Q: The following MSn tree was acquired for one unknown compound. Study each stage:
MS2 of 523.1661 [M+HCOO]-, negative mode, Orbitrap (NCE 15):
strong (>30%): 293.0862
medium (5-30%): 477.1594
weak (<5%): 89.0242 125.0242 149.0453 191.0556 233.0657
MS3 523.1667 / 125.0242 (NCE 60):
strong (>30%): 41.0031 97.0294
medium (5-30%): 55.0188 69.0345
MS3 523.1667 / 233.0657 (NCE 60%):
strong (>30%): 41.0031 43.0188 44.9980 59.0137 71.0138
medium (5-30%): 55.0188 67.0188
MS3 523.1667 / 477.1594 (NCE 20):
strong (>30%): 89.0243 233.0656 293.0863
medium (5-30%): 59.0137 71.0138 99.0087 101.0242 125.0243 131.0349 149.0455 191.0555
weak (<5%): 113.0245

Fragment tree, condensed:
C21H31O15-, minus C15H26O12 gives C6H5O3-
C21H31O15-, minus C12H18O8 gives C9H13O7-
C21H31O15-, minus CH2O2 gives C20H29O13-
Top-ranked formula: C20H30O13. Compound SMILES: COc1cc(OC2OC(COC3OCC(O)(CO)C3O)C(O)C(O)C2O)cc(OC)c1OC. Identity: Kelampayoside A. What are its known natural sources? Nauclea orientalis, Betula maximowicziana and 3 more.
